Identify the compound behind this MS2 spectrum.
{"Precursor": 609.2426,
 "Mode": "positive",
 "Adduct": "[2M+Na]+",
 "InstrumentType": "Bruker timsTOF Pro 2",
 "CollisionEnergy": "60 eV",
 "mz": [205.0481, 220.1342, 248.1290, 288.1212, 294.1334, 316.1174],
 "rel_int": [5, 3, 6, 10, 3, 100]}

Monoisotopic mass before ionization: 293.1263. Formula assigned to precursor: C30H38N2NaO10+. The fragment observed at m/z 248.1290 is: C14H18NO3+. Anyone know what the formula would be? C15H19NO5. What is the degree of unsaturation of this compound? 7. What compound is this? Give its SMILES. COc1cccc(OCC(=O)N2CCCC2(C)C(=O)O)c1.
